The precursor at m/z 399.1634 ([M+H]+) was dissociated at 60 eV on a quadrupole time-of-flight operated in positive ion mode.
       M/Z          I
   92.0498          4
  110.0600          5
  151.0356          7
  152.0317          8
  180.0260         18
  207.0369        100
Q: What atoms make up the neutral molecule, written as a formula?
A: C21H20F2N4O2
Q: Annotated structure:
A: Cc1ccc(OC2CCN(C(=O)c3c[nH]nc3-c3c(F)cccc3F)CC2)nc1
Q: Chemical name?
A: 2-({1-[3-(2,6-difluorophenyl)-1H-pyrazole-4-carbonyl]piperidin-4-yl}oxy)-5-methylpyridine
